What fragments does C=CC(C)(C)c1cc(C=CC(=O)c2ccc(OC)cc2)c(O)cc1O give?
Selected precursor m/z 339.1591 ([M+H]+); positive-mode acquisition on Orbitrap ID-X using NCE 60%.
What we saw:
+++ (>30%): 121.028 [C7H5O2+]
++ (5-30%): 65.038 [C5H5+] 107.049 [C7H7O+] 111.044 [C6H7O2+]
+ (<5%): 69.070 [C5H9+] 93.033 [C6H5O+] 187.075 [C12H11O2+] 215.071 [C13H11O3+]
